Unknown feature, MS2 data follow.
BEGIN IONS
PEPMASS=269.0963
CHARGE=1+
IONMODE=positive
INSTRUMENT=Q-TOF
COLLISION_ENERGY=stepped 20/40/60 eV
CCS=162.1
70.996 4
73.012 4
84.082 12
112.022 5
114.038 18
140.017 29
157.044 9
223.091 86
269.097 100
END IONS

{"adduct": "[M+H]+", "formula": "C12H16N2O3S", "smiles": "Cc1nc(C)c(C(=O)NC2(C(=O)O)CCCC2)s1", "name": "1-(2,4-dimethyl-1,3-thiazole-5-amido)cyclopentane-1-carboxylic acid"}
